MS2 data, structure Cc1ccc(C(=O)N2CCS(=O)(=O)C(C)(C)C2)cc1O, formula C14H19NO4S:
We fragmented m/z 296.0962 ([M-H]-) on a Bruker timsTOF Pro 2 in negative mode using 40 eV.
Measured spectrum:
dominant	107.051 [C7H7O-]; 204.103 [C12H14NO2-]
intermediate	90.986 [C2H3O2S-]; 106.042 [C7H6O-]; 161.048 [C9H7NO2-]; 176.072 [C10H10NO2-]; 296.097 [C14H18NO4S-]
minor	146.061 [C9H8NO-]; 149.060 [C9H9O2-]; 160.040 [C9H6NO2-]; 177.092 [C11H13O2-]; 188.071 [C11H10NO2-]
CCS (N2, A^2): 170.0
